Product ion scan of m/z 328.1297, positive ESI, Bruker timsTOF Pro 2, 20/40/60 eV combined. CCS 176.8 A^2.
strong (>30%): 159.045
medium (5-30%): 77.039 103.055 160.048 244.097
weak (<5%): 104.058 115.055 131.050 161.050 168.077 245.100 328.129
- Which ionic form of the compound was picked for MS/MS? [M+H]+
- What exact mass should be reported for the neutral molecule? 327.1219
- State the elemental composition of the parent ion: C17H18N3O4+
- MS2 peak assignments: 244.097 C14H14NO3+, 159.045 C10H7O2+, 103.055 C8H7+, 77.039 C6H5+
- What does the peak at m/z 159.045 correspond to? C10H7O2+
- What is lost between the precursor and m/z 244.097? C3H4N2O
- Which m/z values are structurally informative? 77.039 = phenyl
- what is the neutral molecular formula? C17H17N3O4
- Total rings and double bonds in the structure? 11
- What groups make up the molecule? amide, benzene ring, morpholine, furan
- Suggested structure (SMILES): Cc1nnc(C2COCCN2C(=O)c2oc3ccccc3c2C)o1
